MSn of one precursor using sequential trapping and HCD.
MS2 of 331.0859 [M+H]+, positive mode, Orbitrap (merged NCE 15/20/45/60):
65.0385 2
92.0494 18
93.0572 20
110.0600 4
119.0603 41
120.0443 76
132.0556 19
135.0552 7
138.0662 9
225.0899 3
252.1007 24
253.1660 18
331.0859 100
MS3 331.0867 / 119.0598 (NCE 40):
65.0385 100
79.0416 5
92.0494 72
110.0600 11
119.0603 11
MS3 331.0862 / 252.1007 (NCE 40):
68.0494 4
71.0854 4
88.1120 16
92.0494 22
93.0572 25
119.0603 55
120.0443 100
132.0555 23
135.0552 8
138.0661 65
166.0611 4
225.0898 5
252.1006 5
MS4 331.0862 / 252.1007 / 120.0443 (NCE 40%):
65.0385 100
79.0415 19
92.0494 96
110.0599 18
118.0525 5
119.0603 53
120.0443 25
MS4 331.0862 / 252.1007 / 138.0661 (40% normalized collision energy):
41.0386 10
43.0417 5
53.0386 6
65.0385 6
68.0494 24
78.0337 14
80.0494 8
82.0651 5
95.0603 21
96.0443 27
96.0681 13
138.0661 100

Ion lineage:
C15H15N4O3S+, minus C8H8N2O3S gives C7H7N2+
C15H15N4O3S+, minus CH3O2S gives C14H12N4O+
{"formula": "C15H14N4O3S", "smiles": "c1cc(-c2nc(Cc3cccnc3)no2)ccc1NS(C)(=O)=O"}
